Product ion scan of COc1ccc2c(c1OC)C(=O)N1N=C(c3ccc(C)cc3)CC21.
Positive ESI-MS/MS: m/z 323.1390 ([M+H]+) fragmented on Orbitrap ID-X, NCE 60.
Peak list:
192.0656 | 1.00 C10H10NO3+
177.0422 | 0.38 C9H7NO3+
148.0392 | 0.34 C8H6NO2+
174.0552 | 0.33 C10H8NO2+
91.0540 | 0.31 C7H7+
149.0471 | 0.27 C8H7NO2+
132.0807 | 0.26 C9H10N+
105.0697 | 0.25 C8H9+
164.0706 | 0.25 C9H10NO2+
118.0649 | 0.17 C8H8N+
116.0493 | 0.15 C8H6N+
117.0571 | 0.15 C8H7N+
190.0499 | 0.14 C10H8NO3+
162.0550 | 0.14 C9H8NO2+
163.0628 | 0.12 C9H9NO2+
121.0521 | 0.11
